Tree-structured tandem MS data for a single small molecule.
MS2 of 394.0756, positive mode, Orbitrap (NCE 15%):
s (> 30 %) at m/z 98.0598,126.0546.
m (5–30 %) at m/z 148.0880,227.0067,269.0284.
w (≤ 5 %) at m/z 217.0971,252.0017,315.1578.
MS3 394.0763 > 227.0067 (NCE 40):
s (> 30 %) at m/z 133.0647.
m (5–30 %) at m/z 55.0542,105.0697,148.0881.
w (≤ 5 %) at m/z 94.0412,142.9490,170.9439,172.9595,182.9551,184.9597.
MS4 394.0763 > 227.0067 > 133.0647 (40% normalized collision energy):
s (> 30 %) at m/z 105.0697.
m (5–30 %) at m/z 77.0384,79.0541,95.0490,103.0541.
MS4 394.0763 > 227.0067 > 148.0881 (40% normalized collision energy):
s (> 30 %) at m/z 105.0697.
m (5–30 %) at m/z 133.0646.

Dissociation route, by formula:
C17H21BrN3O3+ -(C7H9N3O2)-> C10H12BrO+ -(Br)-> C10H12O+
State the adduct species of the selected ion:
[M+H]+
Write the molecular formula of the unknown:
C17H20BrN3O3
Please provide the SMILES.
CC(C)C(Oc1ccc(Br)cc1)c1noc(CN2CCCC2=O)n1
